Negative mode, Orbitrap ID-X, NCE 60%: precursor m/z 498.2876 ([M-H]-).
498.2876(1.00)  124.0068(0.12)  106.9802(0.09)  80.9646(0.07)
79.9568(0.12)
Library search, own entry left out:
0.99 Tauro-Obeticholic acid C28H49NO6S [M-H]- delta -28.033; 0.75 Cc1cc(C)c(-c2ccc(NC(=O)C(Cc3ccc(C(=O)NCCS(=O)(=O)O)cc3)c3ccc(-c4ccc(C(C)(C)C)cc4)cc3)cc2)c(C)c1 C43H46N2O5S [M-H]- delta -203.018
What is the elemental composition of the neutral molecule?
C26H45NO6S
Formula, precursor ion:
C26H44NO6S-
Notable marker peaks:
124.0068 = taurine, 79.9568 = SO3 radical anion
What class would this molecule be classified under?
Bile acids, alcohols and derivatives
What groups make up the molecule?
amide, alcohol, sulfonic acid, steroid-type tetracycle
Connectivity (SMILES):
CC(CCC(=O)NCCS(=O)(=O)O)C1CCC2C3CCC4CC(O)CCC4(C)C3CC(O)C12C
Name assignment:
Taurodeoxycholic acid
Which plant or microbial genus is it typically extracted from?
Homo
